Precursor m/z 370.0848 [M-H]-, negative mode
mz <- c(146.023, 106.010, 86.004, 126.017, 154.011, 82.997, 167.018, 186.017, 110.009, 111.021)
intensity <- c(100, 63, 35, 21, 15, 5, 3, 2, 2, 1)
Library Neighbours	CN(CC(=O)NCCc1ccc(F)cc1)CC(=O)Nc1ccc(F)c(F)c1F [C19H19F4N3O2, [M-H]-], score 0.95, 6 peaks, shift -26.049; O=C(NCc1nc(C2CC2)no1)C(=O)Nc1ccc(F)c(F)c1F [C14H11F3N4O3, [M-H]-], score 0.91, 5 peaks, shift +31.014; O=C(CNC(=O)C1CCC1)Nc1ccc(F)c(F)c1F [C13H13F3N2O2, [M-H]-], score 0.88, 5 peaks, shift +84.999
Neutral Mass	371.0915
Formula	C16H16F3N3O2S
Smiles	CN(CC(=O)NCc1cccs1)CC(=O)Nc1ccc(F)c(F)c1F
Name	2-[methyl({[(2,3,4-trifluorophenyl)carbamoyl]methyl})amino]-N-[(thiophen-2-yl)methyl]acetamide
Instrument	Bruker timsTOF Pro 2
Collision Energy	60 eV
Ccs	179.8
